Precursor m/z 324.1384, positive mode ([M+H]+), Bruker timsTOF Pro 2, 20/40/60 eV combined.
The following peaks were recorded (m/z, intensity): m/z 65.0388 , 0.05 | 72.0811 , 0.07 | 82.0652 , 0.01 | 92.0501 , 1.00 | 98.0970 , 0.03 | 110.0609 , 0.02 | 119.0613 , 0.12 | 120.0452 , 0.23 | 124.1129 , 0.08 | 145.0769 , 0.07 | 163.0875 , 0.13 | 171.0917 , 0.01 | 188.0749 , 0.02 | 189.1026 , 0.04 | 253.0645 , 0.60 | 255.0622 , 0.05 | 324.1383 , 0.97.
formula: C15H21N3O3S
smiles: Cc1cccc(C(=O)NC2CS(=O)(=O)CC2N2CCCC2)n1
